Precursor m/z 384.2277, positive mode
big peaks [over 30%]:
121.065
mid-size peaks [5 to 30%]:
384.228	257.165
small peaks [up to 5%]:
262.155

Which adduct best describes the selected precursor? [M+H]+
Which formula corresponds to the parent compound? C22H29N3O3
Label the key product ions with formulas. 121.065 C8H9O+
Propose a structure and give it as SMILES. COc1ccccc1CN(CC1CCCO1)C(=O)c1c2c(nn1C)CCCC2
Instrument: Orbitrap ID-X
Collision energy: NCE 20
